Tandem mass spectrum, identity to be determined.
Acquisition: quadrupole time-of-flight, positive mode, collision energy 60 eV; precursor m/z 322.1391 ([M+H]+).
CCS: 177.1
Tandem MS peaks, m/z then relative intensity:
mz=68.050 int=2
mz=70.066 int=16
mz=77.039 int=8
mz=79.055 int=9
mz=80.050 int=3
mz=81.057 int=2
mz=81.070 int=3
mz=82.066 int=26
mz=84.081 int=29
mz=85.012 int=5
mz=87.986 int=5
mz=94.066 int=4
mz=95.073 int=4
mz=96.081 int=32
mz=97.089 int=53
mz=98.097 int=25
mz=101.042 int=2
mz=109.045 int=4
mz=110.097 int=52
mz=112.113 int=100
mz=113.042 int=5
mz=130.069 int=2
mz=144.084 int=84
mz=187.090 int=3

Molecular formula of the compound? C16H20FN3OS
2D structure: CN1CCCC(CSc2nnc(Cc3ccccc3F)o2)C1
